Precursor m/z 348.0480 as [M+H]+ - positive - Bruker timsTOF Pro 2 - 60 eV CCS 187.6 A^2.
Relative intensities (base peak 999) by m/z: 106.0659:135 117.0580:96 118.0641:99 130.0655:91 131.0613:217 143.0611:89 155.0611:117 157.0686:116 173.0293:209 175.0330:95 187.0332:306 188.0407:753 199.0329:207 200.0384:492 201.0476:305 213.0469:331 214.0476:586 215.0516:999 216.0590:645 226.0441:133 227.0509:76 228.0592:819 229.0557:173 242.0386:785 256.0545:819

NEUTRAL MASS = 347.0398
PRECURSOR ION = C15H14N3O3S2+
FRAGMENTS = 256.0545 C13H10N3OS+; 242.0386 C12H8N3OS+; 228.0592 C12H10N3S+; 226.0441 C12H8N3S+; 216.0590 C11H10N3S+; 201.0476 C11H9N2S+; 199.0329 C11H7N2S+; 106.0659 C7H8N+
FORMULA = C15H13N3O3S2
RDBE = 11
GROUPS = carboxylic acid, amide, thioether, benzene ring, imidazole, thiazole
SMILES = O=C(O)CSCC(=O)Nc1ccc(-c2cn3ccsc3n2)cc1
